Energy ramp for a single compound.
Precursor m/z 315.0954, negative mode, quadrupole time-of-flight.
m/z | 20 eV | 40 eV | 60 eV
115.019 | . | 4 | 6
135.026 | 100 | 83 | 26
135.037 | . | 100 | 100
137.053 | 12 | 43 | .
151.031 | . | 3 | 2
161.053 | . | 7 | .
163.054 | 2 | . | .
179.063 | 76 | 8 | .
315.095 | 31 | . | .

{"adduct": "[M-H]-", "fragments": "179.063 C9H8FN2O-; 137.053 C7H6FN2-; 135.037 C7H4FN2-", "formula": "C17H14F2N2O2", "smiles": "c1c(F)ccc2c1NC(=O)CCN2C(=O)Cc1cccc(F)c1", "name": "8-fluoro-5-[2-(3-fluorophenyl)acetyl]-2,3,4,5-tetrahydro-1H-1,5-benzodiazepin-2-one"}
